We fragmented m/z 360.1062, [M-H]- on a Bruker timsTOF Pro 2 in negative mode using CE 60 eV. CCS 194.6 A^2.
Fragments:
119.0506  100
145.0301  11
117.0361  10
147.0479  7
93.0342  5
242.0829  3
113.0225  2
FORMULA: C19H17F2NO4
SMILES: O=C(O)CCN(Cc1ccc(F)c(F)c1)C(=O)C1Cc2ccccc2O1
